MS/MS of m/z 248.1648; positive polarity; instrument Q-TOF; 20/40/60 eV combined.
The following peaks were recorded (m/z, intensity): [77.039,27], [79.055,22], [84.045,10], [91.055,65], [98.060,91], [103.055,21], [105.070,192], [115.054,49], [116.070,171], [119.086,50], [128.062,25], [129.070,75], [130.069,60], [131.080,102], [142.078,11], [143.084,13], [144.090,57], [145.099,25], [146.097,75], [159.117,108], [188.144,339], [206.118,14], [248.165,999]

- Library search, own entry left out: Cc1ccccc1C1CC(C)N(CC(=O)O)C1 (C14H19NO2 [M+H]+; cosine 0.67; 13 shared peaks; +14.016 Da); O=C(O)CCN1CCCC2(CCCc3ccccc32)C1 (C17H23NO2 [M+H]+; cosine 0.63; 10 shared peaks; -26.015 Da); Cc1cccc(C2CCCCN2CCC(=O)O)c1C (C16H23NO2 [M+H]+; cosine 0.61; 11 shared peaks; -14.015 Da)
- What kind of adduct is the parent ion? [M+H]+
- What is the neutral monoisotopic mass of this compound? 247.1572
- What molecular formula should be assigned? C15H21NO2
- Rings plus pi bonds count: 6
- Canonical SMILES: Cc1ccccc1C1CC(C)N(CCC(=O)O)C1
